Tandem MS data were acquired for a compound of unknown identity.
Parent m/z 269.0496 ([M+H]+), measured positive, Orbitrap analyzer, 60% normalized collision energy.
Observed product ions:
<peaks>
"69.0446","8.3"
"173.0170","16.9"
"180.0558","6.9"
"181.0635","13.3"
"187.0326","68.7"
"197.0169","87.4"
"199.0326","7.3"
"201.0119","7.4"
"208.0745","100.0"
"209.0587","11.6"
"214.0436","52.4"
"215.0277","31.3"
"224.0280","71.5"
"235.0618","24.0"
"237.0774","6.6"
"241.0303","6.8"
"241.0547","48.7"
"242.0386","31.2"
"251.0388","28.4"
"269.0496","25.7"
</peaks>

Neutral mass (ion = [M+H]+): 269.0496 - 1.0073 = 268.0423 Da.
The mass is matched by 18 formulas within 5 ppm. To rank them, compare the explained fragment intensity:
C13H8N4OS +1.6 ppm, 100%
C7H7F3N4O4 +1.4 ppm, 74%
C12H10ClFN2O2 +3.1 ppm, 74%
C8H11F2N2O4P -0.5 ppm, 55%
C9H11ClF2N2O3 -1.1 ppm, 44%
Top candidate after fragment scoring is C13H8N4OS at +1.6 ppm with RDBE 12.
Annotated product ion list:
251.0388 C13H7N4S+, loss of water (H2O)
241.0547 C12H9N4S+, loss of carbon monoxide (CO)
224.0280 C12H6N3S+, loss of formamide (or NH3 + CO) (CH3NO)
173.0170 C9H5N2S+, loss of C4H4N2O
69.0446 C3H5N2+, loss of C10H4N2OS
Class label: Benzothiazoles
With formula C13H8N4OS, the structure that explains the spectrum is O=C1Nc2ccc3ncsc3c2C1=Cc1cnc[nH]1.
Stereochemistry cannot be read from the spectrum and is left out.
